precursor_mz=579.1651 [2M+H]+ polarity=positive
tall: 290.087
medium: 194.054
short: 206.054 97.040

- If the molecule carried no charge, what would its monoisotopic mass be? 289.0787
- Top-ranked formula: C10H10F3N5O2
- Can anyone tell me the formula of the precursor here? C20H21F6N10O4+
- What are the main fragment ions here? 206.054 C7H7F3N3O+
- functional_groups: amide; imidazole; pyrazole; trifluoromethyl
- Structural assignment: O=C(NCc1c[nH]c(=O)[nH]1)c1ccn(CC(F)(F)F)n1
- Compound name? N-[(2-oxo-2,3-dihydro-1H-imidazol-4-yl)methyl]-1-(2,2,2-trifluoroethyl)-1H-pyrazole-3-carboxamide
- Instrument: Bruker timsTOF Pro 2
- Collision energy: 20 eV
- CCS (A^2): 233.4
